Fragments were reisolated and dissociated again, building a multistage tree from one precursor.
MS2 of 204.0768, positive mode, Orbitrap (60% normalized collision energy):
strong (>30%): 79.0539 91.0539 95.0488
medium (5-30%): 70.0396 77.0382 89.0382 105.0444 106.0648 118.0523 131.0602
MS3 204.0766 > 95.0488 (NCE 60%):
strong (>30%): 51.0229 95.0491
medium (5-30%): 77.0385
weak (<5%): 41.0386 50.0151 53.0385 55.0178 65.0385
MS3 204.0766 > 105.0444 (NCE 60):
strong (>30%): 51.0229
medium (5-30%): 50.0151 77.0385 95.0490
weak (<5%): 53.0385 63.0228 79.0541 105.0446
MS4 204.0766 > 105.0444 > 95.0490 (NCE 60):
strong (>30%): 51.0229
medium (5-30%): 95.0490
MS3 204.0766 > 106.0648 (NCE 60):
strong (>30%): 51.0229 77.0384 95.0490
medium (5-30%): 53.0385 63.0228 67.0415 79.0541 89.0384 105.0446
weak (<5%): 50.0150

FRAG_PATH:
C10H10N3O2+ -(C4H3N3O)-> C6H7O+
Question: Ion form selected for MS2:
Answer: [M+H]+
Question: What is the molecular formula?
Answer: C10H9N3O2
Question: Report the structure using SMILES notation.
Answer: Cc1cc(-n2cncn2)ccc1C(=O)O
Question: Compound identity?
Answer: 2-methyl-4-(1H-1,2,4-triazol-1-yl)benzoic acid
